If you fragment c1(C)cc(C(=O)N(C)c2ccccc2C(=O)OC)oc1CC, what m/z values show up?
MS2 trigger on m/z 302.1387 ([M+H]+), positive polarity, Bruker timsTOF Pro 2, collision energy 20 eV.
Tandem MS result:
tall (>30%) at m/z 137.0602 [C8H9O2+].
medium (5-30%) at m/z 192.0660 [C10H10NO3+] 270.1133 [C16H16NO3+].
short (<5%) at m/z 302.1387 [C17H20NO4+].
